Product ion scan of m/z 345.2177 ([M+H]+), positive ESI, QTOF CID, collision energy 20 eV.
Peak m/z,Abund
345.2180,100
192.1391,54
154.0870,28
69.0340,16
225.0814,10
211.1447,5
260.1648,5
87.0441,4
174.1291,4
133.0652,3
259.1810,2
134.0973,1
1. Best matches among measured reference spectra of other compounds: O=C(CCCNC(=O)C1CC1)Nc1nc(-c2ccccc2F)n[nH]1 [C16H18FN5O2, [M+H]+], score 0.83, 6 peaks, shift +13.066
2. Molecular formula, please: C20H28N2O3
3. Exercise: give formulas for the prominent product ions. 225.0814 C14H11NO2+; 211.1447 C11H19N2O2+; 192.1391 C12H18NO+; 154.0870 C8H12NO2+; 69.0340 C4H5O+
4. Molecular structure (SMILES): CC1COC(c2ccccc2)C(C)N1C(=O)CCCNC(=O)C1CC1
